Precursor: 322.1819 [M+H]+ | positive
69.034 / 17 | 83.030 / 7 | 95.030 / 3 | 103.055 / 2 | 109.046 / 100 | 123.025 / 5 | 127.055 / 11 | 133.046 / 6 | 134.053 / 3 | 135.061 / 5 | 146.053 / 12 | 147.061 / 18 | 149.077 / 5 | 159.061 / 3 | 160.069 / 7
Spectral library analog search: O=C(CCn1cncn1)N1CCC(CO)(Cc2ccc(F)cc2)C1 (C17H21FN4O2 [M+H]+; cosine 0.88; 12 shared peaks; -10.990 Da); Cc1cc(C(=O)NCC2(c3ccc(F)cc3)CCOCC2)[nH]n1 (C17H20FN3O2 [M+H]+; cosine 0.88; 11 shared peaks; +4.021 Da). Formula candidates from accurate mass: C18H24FNO3 (+1.9 ppm), C13H25ClFN5O (+4.5 ppm), C13H27N3O4S (+7.5 ppm), C16H24ClN5 (+8.1 ppm); 22 CHNOPSFCl formulas within 10 ppm. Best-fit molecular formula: C18H24FNO3. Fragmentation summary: 147.061 C10H8F+; 109.046 C7H6F+; 69.034 C4H5O+. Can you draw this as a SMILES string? CC1OCCC1C(=O)NCC1(c2ccc(F)cc2)CCOCC1. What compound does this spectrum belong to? N-{[4-(4-fluorophenyl)oxan-4-yl]methyl}-2-methyloxolane-3-carboxamide. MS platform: Bruker timsTOF Pro 2. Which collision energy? 60 eV. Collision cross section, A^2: 175.4.
